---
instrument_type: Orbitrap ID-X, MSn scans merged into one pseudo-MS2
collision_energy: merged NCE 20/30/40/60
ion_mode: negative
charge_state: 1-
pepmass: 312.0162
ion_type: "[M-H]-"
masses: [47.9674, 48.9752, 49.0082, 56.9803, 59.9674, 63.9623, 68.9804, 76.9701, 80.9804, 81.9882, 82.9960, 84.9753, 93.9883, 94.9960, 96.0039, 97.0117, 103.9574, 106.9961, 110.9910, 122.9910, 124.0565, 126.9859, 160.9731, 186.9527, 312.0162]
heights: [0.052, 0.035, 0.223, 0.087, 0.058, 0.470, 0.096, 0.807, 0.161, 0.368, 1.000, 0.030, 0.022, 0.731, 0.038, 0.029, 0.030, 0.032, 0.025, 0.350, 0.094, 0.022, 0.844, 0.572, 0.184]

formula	C13H12FNO3S2
smiles	Cc1ccc(F)cc1NC(=O)CS(=O)(=O)c1cccs1
